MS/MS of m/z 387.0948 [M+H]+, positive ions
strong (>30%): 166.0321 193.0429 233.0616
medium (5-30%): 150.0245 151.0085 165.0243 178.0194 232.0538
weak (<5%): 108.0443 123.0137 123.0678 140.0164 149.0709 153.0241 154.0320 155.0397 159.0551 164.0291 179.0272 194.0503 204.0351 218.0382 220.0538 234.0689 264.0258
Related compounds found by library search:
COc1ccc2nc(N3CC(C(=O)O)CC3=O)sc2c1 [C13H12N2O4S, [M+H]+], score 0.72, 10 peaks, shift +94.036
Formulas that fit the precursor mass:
C18H18N4O2S2 (+1.1 ppm), C9H22Cl2F2N6O2S (+1.3 ppm), C13H22O11S (-2.0 ppm), C13H19ClN8S2 (+3.3 ppm), C9H15F5N4O7 (+3.7 ppm); 92 CHNOPSFCl formulas within 5 ppm
Top-ranked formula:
C18H18N4O2S2
Write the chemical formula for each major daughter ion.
193.0429 C9H9N2OS+; 178.0194 C8H6N2OS+; 166.0321 C8H8NOS+
Functional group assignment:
methoxy, thioether, benzene ring
Structure, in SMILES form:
COc1ccc2c(c1)SCC(NNC1=Nc3ccc(OC)cc3SC1)=N2
MS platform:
Orbitrap ID-X
Which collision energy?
NCE 60
